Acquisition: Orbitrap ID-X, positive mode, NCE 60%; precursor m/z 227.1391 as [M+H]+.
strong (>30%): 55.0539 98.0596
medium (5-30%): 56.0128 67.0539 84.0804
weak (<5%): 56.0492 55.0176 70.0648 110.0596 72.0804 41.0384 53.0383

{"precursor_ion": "C11H19N2O3+", "formula": "C11H18N2O3", "rdbe": "4", "smiles": "O=C(O)C1CCN(C(=O)N2CCCC2)CC1"}
